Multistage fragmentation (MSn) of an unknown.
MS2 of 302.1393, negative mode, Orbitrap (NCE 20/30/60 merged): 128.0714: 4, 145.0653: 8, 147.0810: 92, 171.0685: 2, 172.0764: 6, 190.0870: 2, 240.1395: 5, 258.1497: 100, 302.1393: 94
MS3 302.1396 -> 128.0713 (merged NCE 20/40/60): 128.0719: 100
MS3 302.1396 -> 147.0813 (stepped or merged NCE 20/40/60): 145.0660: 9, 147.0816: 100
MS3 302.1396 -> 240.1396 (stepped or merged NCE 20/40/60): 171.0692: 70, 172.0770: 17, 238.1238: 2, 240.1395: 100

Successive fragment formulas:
C17H20NO4- -(C11H10O2)-> C6H10NO2-
C17H20NO4- -(C7H9NO3)-> C10H11O-
C17H20NO4- -(CH2O3)-> C16H18NO-
Q: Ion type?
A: [M-H]-
Q: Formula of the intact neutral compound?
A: C17H21NO4
Q: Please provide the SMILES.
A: Cc1cc2c(cc1C)OC(C(=O)N1CCCC(C(=O)O)C1)C2
